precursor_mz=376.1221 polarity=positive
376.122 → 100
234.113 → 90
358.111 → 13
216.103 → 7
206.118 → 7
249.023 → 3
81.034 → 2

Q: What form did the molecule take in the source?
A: [M+H]+
Q: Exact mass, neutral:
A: 375.1140
Q: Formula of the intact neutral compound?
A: C19H21NO5S
Q: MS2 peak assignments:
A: 358.111 C19H20NO4S+, 249.023 C12H9O4S+, 234.113 C13H16NO3+, 216.103 C13H14NO2+, 206.118 C12H16NO2+
Q: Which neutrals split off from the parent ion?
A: H2O (water) to 358.111
Q: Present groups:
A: amide; sulfone; alcohol; benzene ring; pyrrolidine; furan
Q: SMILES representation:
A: O=C(c1ccc(CS(=O)(=O)c2ccccc2)o1)N1CC2CCC(O)C2C1
Q: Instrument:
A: Bruker timsTOF Pro 2
Q: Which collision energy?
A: 20 eV
Q: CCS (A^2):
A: 188.2
